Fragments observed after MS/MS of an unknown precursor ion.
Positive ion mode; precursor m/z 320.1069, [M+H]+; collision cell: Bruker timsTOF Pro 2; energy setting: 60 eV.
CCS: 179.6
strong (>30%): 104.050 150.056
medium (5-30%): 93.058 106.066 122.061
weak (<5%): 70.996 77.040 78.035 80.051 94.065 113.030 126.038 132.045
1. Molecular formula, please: C15H17N3O3S
2. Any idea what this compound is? 2-[(2-ethyl-4-methyl-1,3-thiazol-5-yl)formamido]-3-(pyridin-4-yl)propanoic acid
3. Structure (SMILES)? CCc1nc(C)c(C(=O)NC(Cc2ccncc2)C(=O)O)s1
